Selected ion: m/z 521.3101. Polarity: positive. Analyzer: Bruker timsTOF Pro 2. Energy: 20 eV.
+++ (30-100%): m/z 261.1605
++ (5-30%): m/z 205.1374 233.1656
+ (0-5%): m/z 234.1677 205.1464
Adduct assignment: [2M+H]+
Which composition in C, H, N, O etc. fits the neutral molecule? C15H20N2O2
Give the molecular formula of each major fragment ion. 261.1605 C15H21N2O2+, 233.1656 C14H21N2O+
Hydrogen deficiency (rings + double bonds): 7
Proposed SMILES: CCC(=O)N1CCCNC(=O)C1Cc1ccccc1
